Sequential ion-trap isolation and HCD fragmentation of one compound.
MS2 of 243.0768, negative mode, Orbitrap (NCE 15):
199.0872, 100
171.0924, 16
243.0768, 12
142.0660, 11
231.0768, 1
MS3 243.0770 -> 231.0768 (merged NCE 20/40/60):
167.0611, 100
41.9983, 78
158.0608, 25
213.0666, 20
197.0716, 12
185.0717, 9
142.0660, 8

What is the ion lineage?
C13H11N2O3- -(C)-> C12H11N2O3-
{"adduct": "[M-H]-", "formula": "C13H12N2O3", "smiles": "Cc1cc(C(=O)NCC(=O)O)nc2ccccc12"}
